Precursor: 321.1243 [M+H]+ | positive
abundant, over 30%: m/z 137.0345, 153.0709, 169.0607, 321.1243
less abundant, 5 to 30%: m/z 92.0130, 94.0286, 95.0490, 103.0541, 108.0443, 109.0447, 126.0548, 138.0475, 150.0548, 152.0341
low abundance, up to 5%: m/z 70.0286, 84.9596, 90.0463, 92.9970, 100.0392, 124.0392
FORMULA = C16H17FN2O4
PRECURSOR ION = C16H18FN2O4+
FRAGMENTS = 169.0607 C7H9N2O3+, 153.0709 C9H10FO+, 137.0345 C6H5N2O2+, 126.0548 C6H8NO2+, 109.0447 C7H6F+
GROUPS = amide; methoxy; benzene ring; pyridine; aryl fluoride
SMILES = O(C)c1ccc(C(C)NC(=O)c2c[nH]c(=O)cc2OC)cc1F
INSTRUMENT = Orbitrap ID-X, MSn scans merged into one pseudo-MS2
COLLISION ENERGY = stepped or merged NCE 15/20/30/40/60
